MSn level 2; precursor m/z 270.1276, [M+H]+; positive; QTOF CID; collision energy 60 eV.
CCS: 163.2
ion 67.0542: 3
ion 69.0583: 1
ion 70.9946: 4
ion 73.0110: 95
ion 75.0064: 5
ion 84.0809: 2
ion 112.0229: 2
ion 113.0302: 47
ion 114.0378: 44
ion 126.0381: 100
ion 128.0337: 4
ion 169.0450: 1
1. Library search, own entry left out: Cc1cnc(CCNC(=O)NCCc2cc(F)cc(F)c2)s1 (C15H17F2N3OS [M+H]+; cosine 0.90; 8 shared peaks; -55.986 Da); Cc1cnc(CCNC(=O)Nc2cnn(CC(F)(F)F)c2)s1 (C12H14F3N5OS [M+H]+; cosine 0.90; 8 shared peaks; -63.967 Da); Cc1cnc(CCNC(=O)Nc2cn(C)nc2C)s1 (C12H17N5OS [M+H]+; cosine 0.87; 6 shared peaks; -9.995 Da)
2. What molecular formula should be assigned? C12H19N3O2S
3. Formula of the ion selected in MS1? C12H20N3O2S+
4. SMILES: Cc1cnc(CCNC(=O)NCC(O)C2CC2)s1
5. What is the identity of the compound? 3-(2-cyclopropyl-2-hydroxyethyl)-1-[2-(5-methyl-1,3-thiazol-2-yl)ethyl]urea
